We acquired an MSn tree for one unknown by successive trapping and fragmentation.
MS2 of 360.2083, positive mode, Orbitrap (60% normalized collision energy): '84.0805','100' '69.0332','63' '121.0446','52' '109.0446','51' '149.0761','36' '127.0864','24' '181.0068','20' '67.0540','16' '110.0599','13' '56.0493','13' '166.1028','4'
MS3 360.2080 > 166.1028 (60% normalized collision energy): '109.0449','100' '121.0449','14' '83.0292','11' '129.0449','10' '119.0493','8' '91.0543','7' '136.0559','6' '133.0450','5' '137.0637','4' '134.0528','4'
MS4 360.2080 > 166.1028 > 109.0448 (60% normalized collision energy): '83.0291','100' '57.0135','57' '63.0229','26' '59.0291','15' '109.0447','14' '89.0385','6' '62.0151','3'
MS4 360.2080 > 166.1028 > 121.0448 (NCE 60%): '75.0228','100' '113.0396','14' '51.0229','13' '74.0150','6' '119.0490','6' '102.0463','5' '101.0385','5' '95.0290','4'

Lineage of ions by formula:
C20H27FN3O2+ -(C10H14N2O2)-> C10H13FN+ -(C3H7N)-> C7H6F+
C20H27FN3O2+ -(C10H14N2O2)-> C10H13FN+ -(C2H7N)-> C8H6F+
1. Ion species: [M+H]+
2. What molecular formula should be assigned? C20H26FN3O2
3. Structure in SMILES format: O=C(NCC1(c2ccc(F)cc2)CC1)NC1CCN(C(=O)C2CC2)CC1
